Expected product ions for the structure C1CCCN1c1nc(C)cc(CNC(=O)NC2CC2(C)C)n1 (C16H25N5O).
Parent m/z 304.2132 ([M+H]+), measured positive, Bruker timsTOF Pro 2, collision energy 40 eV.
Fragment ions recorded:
S [>30%] | 219.125 [C11H15N4O+],176.119 [C10H14N3+],191.130 [C10H15N4+],193.145 [C10H17N4+]
M [5-30%] | 177.078 [C8H9N4O+],164.119 [C9H14N3+],217.109 [C11H13N4O+]
W [<5%] | 148.087 [C8H10N3+],107.061 [C6H7N2+],149.084 [C7H9N4+],161.095,70.066 [C4H8N+],152.119,95.061 [C5H7N2+],97.077 [C5H9N2+],189.114 [C10H13N4+],122.072 [C6H8N3+]
Ion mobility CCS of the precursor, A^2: 183.2
